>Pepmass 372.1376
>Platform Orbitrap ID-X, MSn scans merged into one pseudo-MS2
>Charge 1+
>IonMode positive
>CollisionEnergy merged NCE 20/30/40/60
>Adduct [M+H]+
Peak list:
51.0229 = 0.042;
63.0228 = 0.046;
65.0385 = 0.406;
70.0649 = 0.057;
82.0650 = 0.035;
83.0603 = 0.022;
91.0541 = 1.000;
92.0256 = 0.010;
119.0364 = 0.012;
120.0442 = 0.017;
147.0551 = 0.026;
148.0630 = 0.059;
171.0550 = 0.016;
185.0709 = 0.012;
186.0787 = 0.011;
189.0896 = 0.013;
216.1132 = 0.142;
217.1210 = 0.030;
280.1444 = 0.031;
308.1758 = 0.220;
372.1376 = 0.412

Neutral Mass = 371.1304
Candidate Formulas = C19H21N3O3S (-0.1 ppm), C11H23ClFN7O2S (-0.9 ppm), C16H28ClF2NS2 (-4.5 ppm), C12H23F5NO4P (+5.0 ppm); 48 CHNOPSFCl formulas within 5 ppm
Formula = C19H21N3O3S
Smiles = CN(C1CCN(c2nc3ccccc3o2)C1)S(=O)(=O)Cc1ccccc1
